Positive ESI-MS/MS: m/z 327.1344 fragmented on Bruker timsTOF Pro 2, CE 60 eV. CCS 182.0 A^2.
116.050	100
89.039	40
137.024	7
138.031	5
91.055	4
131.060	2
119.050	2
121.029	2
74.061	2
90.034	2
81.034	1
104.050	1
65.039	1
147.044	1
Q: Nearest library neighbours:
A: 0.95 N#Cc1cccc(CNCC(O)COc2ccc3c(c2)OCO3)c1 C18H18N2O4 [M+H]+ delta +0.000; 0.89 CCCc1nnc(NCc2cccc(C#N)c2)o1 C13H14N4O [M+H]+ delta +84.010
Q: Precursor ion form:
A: [M+H]+
Q: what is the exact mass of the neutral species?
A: 326.1267
Q: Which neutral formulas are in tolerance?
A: C18H18N2O4 (+1.4 ppm), C21H17F3 (-3.4 ppm), C11H20F6N2S (+6.1 ppm), C10H23ClN6O2S (-6.3 ppm), C14H14N8O2 (+9.7 ppm); 54 CHNOPSFCl formulas within 10 ppm
Q: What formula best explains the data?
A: C18H18N2O4
Q: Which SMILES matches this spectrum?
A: N#Cc1ccc(CNCC(O)COc2ccc3c(c2)OCO3)cc1
